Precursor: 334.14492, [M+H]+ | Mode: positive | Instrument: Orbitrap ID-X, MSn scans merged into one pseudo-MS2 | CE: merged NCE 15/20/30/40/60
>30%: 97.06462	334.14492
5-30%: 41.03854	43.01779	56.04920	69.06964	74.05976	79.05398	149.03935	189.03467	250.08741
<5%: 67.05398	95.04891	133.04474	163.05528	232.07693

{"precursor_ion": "C18H21FNO4+", "fragments": "250.08741 C13H13FNO3+, 189.03467 C11H6FO2+, 149.03935 C9H6FO+, 97.06462 C6H9O+, 79.05398 C6H7+, 74.05976 C3H8NO+, 69.06964 C5H9+, 43.01779 C2H3O+", "formula": "C18H20FNO4", "smiles": "O=C(Cc1coc2cc(F)ccc12)N1CCOC2(CCCOC2)C1"}
